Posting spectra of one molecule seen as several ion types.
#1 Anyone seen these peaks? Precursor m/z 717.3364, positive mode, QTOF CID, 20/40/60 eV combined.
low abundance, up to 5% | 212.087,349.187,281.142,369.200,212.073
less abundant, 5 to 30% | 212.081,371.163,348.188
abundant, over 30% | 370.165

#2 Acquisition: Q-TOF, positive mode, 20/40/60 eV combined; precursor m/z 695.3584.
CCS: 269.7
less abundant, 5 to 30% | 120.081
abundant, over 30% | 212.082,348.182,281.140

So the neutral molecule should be 347.1736 from 717.3364 as [2M+Na]+, 347.1756 from 695.3584 as [2M+H]+.
{"formula": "C20H21N5O", "fragments": "from the [2M+H]+ precursor, 348.182 C20H22N5O+, 281.140 C16H17N4O+, 212.082 C12H10N3O+, 120.081 C8H10N+", "smiles": "O=C(c1ccc(-c2nc(C3CC3)n[nH]2)cc1)N1CCCC1c1ccc[nH]1"}
